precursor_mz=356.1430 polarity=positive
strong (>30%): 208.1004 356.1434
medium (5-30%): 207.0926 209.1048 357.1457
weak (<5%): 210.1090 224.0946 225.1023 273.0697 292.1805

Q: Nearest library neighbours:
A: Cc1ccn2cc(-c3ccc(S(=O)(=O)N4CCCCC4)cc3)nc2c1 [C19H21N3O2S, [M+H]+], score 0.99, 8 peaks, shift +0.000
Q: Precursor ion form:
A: [M+H]+
Q: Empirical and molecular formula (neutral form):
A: C19H21N3O2S
Q: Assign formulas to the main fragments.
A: 273.0697 C14H13N2O2S+; 208.1004 C14H12N2+; 207.0926 C14H11N2+
Q: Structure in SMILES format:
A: c1(-c2cn3cccc(C)c3n2)ccc(S(=O)(=O)N2CCCCC2)cc1
Q: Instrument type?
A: Bruker timsTOF Pro 2
Q: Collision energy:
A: 40 eV
Q: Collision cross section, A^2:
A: 193.0
